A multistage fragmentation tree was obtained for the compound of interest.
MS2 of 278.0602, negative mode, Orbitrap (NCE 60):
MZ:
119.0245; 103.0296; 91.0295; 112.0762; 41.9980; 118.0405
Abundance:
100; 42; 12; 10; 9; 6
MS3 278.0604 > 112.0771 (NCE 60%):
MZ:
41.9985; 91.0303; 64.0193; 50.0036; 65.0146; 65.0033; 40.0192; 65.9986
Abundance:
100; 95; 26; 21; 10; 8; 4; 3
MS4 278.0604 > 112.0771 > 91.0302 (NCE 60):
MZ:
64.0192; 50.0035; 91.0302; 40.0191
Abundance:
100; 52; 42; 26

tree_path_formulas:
C12H12N3O3S- -(C6H2N2O2S)-> C6H10NO-
adduct	[M-H]-
formula	C12H13N3O3S
smiles	N#Cc1cncc(S(=O)(=O)NC(=O)C2CCCC2)c1
